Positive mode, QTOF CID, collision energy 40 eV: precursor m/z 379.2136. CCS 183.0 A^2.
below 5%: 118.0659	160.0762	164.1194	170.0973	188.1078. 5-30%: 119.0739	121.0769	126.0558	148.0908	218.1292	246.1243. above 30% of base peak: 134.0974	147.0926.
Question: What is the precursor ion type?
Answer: [M+H]+
Question: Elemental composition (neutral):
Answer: C22H26N4O2
Question: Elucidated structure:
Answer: CCc1ccccc1N1CC(C(=O)N2CCN(c3ccccn3)CC2)CC1=O
